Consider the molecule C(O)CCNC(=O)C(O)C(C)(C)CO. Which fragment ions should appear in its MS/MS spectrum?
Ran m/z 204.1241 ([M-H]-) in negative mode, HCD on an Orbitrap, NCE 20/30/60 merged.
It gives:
	204.1236	1.00 <C9H18NO4->
	102.0555	0.43 <C4H8NO2->
	71.0498	0.37 <C4H7O->
	74.0606	0.20 <C3H8NO->
	72.0451	0.13 <C3H6NO->
	55.0187	0.11 <C3H3O->
	99.0447	0.09 <C5H7O2->
	44.0139	0.09 <CH2NO->
	41.9983	0.05 <CNO->
	43.0187	0.05 <C2H3O->
	126.0919	0.05 <C7H12NO->
	130.0504	0.03 <C5H8NO3->
